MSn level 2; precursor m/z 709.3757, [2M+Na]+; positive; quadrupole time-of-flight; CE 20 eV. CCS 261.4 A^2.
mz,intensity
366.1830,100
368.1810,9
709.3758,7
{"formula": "C16H29N3O3S"}
